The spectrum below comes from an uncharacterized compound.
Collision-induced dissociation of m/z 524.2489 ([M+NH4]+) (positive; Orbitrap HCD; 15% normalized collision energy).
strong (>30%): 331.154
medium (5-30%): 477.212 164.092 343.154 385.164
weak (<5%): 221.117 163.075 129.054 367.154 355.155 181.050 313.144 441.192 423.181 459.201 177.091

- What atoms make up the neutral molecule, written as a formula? C26H34O10
- Which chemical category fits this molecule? 2-arylbenzofuran flavonoids
- Functional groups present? alcohol; methoxy; glycoside; benzene ring
- Structure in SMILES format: COc1cc(C2Oc3c(OC)cc(CCCO)cc3C2CO)ccc1OC1OC(C)C(O)C(O)C1O
- Putative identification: Icariside E4
